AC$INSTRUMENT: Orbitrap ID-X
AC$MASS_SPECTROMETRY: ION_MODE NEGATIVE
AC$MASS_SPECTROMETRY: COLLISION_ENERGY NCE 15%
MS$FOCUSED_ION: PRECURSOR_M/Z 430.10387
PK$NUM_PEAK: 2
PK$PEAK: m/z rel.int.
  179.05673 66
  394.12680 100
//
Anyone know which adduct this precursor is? [M+Cl]-. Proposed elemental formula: C18H17N7O4. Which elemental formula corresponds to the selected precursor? C18H17ClN7O4-. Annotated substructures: amide, imide, urea, benzene ring, imidazole. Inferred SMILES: n1ccn(C)c1C1(CNC(=O)c2ccc(-n3cc[nH]c3=O)cc2)NC(=O)NC1=O.
